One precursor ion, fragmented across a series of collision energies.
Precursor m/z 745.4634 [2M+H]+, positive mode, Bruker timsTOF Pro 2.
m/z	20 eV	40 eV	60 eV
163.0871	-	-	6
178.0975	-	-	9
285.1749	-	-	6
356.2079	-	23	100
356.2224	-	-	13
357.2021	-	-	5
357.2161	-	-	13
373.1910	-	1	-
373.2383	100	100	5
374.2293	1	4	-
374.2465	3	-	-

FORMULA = C19H28N6O2
SMILES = CCc1noc(C2CCC(NCC3CCn4ncc(C(N)=O)c4C3)CC2)n1
